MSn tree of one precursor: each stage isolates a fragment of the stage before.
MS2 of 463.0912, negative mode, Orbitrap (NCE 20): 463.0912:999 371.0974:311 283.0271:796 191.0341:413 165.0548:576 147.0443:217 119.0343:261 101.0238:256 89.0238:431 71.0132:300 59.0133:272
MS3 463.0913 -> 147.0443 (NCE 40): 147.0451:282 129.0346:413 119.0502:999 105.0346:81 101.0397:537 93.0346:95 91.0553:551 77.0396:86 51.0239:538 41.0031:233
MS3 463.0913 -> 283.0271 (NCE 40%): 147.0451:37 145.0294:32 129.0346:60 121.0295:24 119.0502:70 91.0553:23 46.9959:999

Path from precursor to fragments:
C18H23O12S- -(C9H16O10S)-> C9H7O2-
C18H23O12S- -(C6H12O6)-> C12H11O6S-
Question: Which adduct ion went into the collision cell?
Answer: [M-H]-
Question: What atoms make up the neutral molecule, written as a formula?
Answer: C18H24O12S
Question: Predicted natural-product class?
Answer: Terpenoids > Monoterpenoids
Question: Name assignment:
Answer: paederosidic acid
Question: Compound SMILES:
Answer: CSC(=O)OCC1=CC(O)C2C(C(=O)O)=COC(OC3OC(CO)C(O)C(O)C3O)C12
Question: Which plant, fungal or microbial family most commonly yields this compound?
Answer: Rubiaceae
